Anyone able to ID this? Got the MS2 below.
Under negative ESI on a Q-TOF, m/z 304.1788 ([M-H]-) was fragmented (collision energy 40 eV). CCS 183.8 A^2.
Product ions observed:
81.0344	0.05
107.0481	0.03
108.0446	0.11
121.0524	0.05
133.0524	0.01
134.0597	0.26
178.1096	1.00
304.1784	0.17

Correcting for [M-H]-, the parent compound comes out at 304.1788 + 1.0073 = 305.1861 Da.
Mass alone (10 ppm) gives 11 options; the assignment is C15H23N5O2, error +3.0 ppm, RDBE 7.
How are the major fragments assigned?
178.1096 C8H12N5-, loss of C7H10O2
121.0524 C5H5N4-, loss of C10H17NO2
108.0446 C6H6NO-, loss of C9H16N4O
81.0344 C5H5O-, loss of C10H17N5O
Structural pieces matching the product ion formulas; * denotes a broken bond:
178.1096 *Nc1cnc(N2CCNCC2)nc1
In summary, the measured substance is CC1OC(C)CC1C(=O)Nc1cnc(N2CCNCC2)nc1, of composition C15H23N5O2.
